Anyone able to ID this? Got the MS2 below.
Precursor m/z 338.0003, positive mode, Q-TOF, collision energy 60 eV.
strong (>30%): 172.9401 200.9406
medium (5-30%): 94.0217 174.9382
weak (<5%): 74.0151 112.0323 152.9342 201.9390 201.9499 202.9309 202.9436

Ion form [M+H]+; neutral M computed as 338.0003 - 1.0073 = 336.9930.
Elemental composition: C12H11BrF3NO2, +1.5 ppm, RDBE 6.
Fragment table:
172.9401 C6H3BrF+, loss of C6H9F2NO2
94.0217 C6H3F+, loss of C6H9BrF2NO2
Fragment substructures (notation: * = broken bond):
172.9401 *c1cc(F)ccc1Br
94.0217 *c1ccc(F)cc1*
The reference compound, O=C(c1cc(F)ccc1Br)N1CCC(O)(C(F)F)C1, has the formula C12H11BrF3NO2.
